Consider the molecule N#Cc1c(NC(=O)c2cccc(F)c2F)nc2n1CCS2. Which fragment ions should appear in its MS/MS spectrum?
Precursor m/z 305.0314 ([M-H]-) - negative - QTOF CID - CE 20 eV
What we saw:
strong (>30%): 191.003 [C7H3N4OS-] 277.000 [C11H3F2N4OS-] 305.032 [C13H7F2N4OS-]
medium (5-30%): 113.020 [C6H3F2-] 245.028 [C11H3F2N4O-] 285.026 [C13H6FN4OS-]
weak (<5%): 226.031 239.038 [C12H4FN4O-] 256.994 [C11H2FN4OS-] 258.001 [C11H3FN4OS-]
